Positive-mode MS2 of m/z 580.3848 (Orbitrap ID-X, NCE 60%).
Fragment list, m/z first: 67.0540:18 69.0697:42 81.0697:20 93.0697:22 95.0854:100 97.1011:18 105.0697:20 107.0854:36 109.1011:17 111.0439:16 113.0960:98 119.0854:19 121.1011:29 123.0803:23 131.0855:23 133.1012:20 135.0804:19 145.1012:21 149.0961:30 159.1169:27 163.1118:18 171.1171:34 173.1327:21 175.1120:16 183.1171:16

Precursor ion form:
[M+NH4]+
Candidate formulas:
C25H50N6O6S (-0.5 ppm), C32H50O8 (+0.7 ppm), C26H48F6N4S (+1.0 ppm); 92 CHNOPSFCl formulas within 5 ppm
Suggest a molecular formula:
C32H50O8
Give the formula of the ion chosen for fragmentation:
C32H54NO8+
Identify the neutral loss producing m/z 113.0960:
C25H41NO7
Which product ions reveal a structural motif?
69.0697 = prenyl cation
Compound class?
Steroids and steroid derivatives / Cucurbitacins
Which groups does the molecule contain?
ester, ketone, alcohol, steroid-type tetracycle
Give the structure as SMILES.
CC(=O)OC(C)(C)CCC(=O)C(C)(O)C1C(O)CC2(C)C3CC=C4C(CC(O)C(O)C4(C)C)C3(C)C(=O)CC12C
Best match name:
Cucurbitacin IIa
Which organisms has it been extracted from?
Hemsleya pengxianensis, Hemsleya graciliflora, Hemsleya chinensis
